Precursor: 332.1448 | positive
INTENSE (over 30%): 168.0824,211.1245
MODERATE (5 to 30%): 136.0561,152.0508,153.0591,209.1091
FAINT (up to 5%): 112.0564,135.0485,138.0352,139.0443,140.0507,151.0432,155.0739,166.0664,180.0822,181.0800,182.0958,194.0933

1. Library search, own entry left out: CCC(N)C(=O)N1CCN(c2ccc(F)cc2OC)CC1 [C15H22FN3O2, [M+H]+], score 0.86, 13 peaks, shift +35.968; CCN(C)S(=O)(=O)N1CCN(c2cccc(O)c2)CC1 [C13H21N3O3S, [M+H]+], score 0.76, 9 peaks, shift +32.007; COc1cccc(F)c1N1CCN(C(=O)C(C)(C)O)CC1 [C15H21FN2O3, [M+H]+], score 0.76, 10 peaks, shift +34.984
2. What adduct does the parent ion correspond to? [M+H]+
3. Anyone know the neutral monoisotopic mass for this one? 331.1366
4. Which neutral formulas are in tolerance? C22H18FNO (+0.8 ppm), C12H27FNO4PS (-2.2 ppm), C13H27ClFNO3S (-2.7 ppm), C14H22FN3O3S (+2.8 ppm), C15H23FNO4P (+8.0 ppm); 50 CHNOPSFCl formulas within 10 ppm
5. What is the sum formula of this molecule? C14H22FN3O3S
6. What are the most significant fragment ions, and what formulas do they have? 211.1245 C11H16FN2O+, 209.1091 C11H14FN2O+, 168.0824 C9H11FNO+, 152.0508 C8H7FNO+, 136.0561 C8H7FN+
7. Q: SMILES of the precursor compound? CCCNS(=O)(=O)N1CCN(c2ccc(F)cc2OC)CC1
8. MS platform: Bruker timsTOF Pro 2
9. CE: 40 eV
